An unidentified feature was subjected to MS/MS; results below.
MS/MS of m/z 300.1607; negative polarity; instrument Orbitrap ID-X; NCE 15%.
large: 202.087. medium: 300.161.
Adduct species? [M-H]-
Chemical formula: C18H23NO3
Molecular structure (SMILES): Cc1ccc(C)c(NC(=O)C2CC(=O)OC23CCCCC3)c1
Identified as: N-(2,5-dimethylphenyl)-2-oxo-1-oxaspiro[4.5]decane-4-carboxamide
